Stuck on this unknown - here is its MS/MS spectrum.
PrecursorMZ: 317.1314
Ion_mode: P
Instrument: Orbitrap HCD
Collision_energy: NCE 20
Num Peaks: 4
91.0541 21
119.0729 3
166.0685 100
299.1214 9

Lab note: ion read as [M+H]+, so M = 317.1314 - 1.0073 = 316.1241 Da.
We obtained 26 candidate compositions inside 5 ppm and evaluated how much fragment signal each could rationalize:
C17H20N2O2S -1.3 ppm, 100%
C12H21ClN6S +1.4 ppm, 93%
C10H20N8S2 -3.5 ppm, 93%
C14H21FN2O3S -5.0 ppm, 100%
Parsimony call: C17H20N2O2S (-1.3 ppm, RDBE 9) beats C14H21FN2O3S, which covers the fragments equally but needs more heteroatom kinds.
Reading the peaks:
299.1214 C17H19N2OS+, loss of water (H2O)
166.0685 C9H12NS+, loss of C8H9NO2
91.0541 C7H7+, loss of C10H14N2O2S; benzyl/tropylium
Proposed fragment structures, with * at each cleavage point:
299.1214 *C(CNC(=O)NCc1ccccc1)c1ccc(SC)cc1
166.0685 *NCC(*)c1ccc(SC)cc1
91.0541 *Cc1ccccc1
Correct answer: CSc1ccc(C(O)CNC(=O)NCc2ccccc2)cc1 with formula C17H20N2O2S
